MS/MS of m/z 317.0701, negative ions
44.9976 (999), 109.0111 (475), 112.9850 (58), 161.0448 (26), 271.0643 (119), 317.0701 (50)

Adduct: [M+HCOO]-
Neutral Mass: 272.0718
Formula: C12H16O5S
Precursor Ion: C13H17O7S-
Rdbe: 5
Class: Organosulfur compounds > Thioethers
Groups: alcohol; thioether; benzene ring
Smiles: OCC1OC(Sc2ccccc2)C(O)C(O)C1O
Name: Phenyl beta-D-thiogalactopyranoside
Instrument: Orbitrap ID-X
Collision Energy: NCE 15/20/60 merged
